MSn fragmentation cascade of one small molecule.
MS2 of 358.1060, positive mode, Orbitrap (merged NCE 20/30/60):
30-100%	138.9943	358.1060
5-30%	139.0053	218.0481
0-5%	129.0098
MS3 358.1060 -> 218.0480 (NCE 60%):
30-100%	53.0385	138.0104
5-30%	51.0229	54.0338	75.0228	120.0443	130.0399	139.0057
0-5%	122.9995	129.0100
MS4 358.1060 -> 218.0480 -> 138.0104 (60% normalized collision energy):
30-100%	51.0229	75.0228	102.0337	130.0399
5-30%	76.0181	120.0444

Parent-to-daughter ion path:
C17H17ClN5O2+ -(C6H8N2O2)-> C11H9ClN3+ -(C4H4N2)-> C7H5ClN+
Q: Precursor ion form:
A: [M+H]+
Q: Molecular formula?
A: C17H16ClN5O2
Q: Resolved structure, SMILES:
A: c1c(C)nn(-c2nc(=O)c(C)c(C)[nH]2)c1NC(=O)c1ccccc1Cl
